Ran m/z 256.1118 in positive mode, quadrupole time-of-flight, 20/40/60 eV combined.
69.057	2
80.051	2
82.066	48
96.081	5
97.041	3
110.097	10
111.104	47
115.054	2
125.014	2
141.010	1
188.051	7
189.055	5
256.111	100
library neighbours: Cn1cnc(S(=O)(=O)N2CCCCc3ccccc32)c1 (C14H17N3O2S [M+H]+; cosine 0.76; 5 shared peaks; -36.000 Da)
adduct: [M+H-CH3OH]+
neutral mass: 287.1304
candidate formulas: C12H21N3O3S (+1.3 ppm), C7H16F3N7O2 (-3.5 ppm), C14H19F2NO3 (-8.9 ppm); 28 CHNOPSFCl formulas within 10 ppm
formula: C12H21N3O3S
groups: methoxy, sulfonamide, pyrazole
smiles: COCC1CCCN(S(=O)(=O)c2ccnn2C)CC1
